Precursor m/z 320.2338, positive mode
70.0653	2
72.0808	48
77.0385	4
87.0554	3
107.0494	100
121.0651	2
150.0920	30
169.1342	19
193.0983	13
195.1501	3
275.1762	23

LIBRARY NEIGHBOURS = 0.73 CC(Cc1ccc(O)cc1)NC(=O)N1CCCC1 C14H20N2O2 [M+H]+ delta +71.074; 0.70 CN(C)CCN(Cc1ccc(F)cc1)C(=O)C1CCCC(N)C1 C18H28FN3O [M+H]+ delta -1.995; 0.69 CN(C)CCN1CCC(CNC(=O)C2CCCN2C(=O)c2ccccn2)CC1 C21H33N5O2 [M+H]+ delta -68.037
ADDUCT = [M+H]+
CANDIDATE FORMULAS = C11H29N9S (-0.4 ppm), C18H29N3O2 (+1.7 ppm), C17H34ClNO2 (-4.0 ppm), C13H30ClN7 (+4.4 ppm), C16H28F3N3 (+9.4 ppm); 10 CHNOPSFCl formulas within 10 ppm
FORMULA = C18H29N3O2
FRAGMENTS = 150.0920 C9H12NO+; 107.0494 C7H7O+; 72.0808 C4H10N+
SMILES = CN(C)CCN(Cc1cccc(O)c1)C(=O)NCC1CCCC1
INSTRUMENT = Bruker timsTOF Pro 2
COLLISION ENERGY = 40 eV
CCS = 182.8
